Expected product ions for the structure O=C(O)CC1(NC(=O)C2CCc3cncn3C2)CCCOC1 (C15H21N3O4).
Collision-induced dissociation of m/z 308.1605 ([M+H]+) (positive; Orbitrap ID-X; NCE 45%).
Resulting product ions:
    (71.0491, 67) C4H7O+
    (79.0541, 54) C6H7+
    (81.0447, 60) C4H5N2+
    (97.0647, 190) C6H9O+
    (109.0760, 95) C6H9N2+
    (113.0597, 158) C6H9O2+
    (121.0760, 258) C7H9N2+
    (137.0710, 816) C7H9N2O+
    (143.0703, 80) C7H11O3+
    (148.0869, 202) C8H10N3+
    (149.0709, 377) C8H9N2O+
    (166.0975, 999) C8H12N3O+
    (167.0816, 259)
    (172.0969, 106) C8H14NO3+
    (248.1395, 267) C13H18N3O2+
    (308.1606, 783) C15H22N3O4+
